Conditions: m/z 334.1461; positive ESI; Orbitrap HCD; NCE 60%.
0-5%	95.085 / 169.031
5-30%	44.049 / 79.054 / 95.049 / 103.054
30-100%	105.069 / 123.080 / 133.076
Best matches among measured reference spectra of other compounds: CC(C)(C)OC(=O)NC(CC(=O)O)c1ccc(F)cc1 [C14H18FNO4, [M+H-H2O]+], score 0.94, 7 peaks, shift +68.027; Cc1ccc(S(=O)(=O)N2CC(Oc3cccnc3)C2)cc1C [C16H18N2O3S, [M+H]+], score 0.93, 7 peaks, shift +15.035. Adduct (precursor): [M+H]+. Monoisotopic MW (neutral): 333.1399. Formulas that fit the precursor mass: C13H24ClN5OS (-0.6 ppm), C11H20FN7O2S (+1.5 ppm), C18H23NO3S (-3.1 ppm), C18H20FNO4 (+3.6 ppm); 26 CHNOPSFCl formulas within 5 ppm. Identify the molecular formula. C18H23NO3S. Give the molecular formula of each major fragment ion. 169.031 C8H9O2S+; 123.080 C8H11O+; 105.069 C8H9+; 103.054 C8H7+; 95.085 C7H11+; 79.054 C6H7+; 44.049 C2H6N+. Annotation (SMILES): Cc1cc(C)cc(OCCNS(=O)(=O)c2ccc(C)c(C)c2)c1.
